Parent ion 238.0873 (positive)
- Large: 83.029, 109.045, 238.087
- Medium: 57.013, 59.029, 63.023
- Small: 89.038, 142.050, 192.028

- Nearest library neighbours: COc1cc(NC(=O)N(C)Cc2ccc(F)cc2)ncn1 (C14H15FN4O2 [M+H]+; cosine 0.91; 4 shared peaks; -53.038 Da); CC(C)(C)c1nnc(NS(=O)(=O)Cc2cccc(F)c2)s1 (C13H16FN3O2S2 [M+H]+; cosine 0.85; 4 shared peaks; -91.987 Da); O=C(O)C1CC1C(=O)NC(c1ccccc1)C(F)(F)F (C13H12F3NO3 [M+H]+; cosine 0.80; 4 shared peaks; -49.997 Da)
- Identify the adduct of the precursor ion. [M+H]+
- Neutral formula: C12H12FNO3
- Main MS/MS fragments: 142.050 C6H8NO3+, 109.045 C7H6F+, 89.038 C7H5+
- Diagnostic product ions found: 109.045 = fluorobenzyl
- Translate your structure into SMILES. O=C(O)C1CC(=O)N(Cc2cccc(F)c2)C1
- MS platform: Orbitrap ID-X, MSn scans merged into one pseudo-MS2
- Collision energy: merged NCE 15/20/30/40/60
